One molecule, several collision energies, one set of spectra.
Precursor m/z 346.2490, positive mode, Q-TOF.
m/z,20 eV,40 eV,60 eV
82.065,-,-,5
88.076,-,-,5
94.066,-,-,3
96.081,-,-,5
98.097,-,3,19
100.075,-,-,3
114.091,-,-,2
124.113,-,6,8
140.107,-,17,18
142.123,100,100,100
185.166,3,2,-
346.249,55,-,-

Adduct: [M+H]+
Formula: C20H31N3O2
Smiles: C(=O)(C(C)NCC1CCN(CCO)CC1)N1CCc2ccccc2C1
